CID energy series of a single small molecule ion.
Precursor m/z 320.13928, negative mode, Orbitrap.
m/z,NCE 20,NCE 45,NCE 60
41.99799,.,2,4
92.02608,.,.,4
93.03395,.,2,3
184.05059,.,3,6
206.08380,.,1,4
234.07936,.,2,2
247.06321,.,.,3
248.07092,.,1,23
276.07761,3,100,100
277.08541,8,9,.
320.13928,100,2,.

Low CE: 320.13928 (C19H18N3O2-) most intense. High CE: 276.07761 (C16H10N3O2-) most intense.
1. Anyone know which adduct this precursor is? [M-H]-
2. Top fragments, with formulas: 276.07761 C16H10N3O2-
3. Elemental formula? C19H19N3O2
4. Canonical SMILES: CC(C)Oc1ccc(C(=O)Nc2cccc(-c3ccn[nH]3)c2)cc1
